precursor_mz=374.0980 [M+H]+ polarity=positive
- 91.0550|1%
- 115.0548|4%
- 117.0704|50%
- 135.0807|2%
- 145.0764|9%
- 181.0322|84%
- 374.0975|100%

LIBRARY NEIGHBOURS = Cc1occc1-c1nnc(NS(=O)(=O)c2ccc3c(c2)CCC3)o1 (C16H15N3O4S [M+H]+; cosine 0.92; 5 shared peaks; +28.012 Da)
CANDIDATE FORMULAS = C18H16FN3O3S (+2.9 ppm), C14H16FN3O8 (-3.8 ppm), C10H12F5N7O3 (-3.9 ppm), C11H21FN3O6PS (+9.3 ppm), C15H18Cl2FN5O (+9.3 ppm); 125 CHNOPSFCl formulas within 10 ppm
FORMULA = C18H16FN3O3S
FRAGMENTS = 181.0322 C9H9O2S+, 117.0704 C9H9+
SMILES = Cc1ccc(F)cc1-c1nnc(NS(=O)(=O)c2ccc3c(c2)CCC3)o1
INSTRUMENT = Bruker timsTOF Pro 2
COLLISION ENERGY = 20 eV
CCS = 191.2
